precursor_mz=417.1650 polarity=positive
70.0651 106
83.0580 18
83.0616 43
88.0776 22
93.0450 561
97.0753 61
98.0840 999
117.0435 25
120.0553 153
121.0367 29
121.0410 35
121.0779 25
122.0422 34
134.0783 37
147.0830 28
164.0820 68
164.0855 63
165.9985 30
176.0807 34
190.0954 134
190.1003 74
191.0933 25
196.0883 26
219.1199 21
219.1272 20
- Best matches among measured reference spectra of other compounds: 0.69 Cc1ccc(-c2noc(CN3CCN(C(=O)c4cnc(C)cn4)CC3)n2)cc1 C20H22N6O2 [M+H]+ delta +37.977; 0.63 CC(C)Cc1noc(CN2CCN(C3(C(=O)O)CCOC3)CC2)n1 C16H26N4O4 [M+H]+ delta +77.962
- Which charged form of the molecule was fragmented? [M+Na]+
- Monoisotopic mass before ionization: 394.1753
- Which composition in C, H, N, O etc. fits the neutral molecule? C20H22N6O3
- Ion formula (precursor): C20H22N6NaO3+
- Interpreted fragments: 190.1003 C10H12N3O+; 98.0840 C5H10N2+; 93.0450 C5H5N2+; 83.0616 C4H7N2+; 70.0651 C4H8N+
- Assigned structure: COc1ccc(-c2noc(CN3CCN(C(=O)c4cnc(C)cn4)CC3)n2)cc1
- MS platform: Bruker timsTOF Pro 2
- Which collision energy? 60 eV
- Collision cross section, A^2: 195.6
